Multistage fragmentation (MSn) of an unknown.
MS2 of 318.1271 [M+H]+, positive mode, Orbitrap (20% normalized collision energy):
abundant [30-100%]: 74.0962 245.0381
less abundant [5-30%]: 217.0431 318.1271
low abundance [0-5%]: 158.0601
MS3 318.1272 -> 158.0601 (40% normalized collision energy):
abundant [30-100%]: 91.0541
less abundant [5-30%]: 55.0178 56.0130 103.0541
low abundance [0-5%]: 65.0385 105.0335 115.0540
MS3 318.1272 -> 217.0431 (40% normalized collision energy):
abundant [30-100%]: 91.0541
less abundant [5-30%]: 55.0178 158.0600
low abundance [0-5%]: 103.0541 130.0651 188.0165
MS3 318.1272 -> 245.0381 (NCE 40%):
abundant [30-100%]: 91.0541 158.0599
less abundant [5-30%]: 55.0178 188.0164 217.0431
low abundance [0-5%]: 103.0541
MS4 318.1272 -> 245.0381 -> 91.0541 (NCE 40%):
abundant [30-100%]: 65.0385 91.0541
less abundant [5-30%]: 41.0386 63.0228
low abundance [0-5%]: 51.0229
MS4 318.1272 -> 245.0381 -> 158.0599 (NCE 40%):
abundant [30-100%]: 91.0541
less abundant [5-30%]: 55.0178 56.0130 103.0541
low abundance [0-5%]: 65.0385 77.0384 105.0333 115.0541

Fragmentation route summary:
C16H20N3O2S+ -(C5H11NO)-> C11H9N2OS+
C16H20N3O2S+ -(C4H11N)-> C12H9N2O2S+
1. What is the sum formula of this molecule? C16H19N3O2S
2. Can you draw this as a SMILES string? CCN(CC)C(=O)CSc1nc(=O)cc(-c2ccccc2)[nH]1
